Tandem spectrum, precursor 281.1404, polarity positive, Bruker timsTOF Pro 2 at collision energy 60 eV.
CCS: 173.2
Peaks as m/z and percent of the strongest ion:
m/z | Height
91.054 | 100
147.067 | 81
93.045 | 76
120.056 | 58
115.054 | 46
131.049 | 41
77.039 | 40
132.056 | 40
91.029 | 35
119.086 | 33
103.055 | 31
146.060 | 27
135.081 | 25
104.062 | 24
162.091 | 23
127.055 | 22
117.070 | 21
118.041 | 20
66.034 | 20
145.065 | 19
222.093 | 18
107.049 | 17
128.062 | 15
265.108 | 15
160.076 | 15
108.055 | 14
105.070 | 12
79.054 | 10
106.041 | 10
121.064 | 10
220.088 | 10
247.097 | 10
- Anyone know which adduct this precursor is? [M+H]+
- Monoisotopic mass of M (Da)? 280.1324
- Assigned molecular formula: C16H16N4O
- What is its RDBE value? 11
- Structure, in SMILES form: Cc1cnc(N2CCc3cc(O)c(C)cc3C2)c(C#N)n1
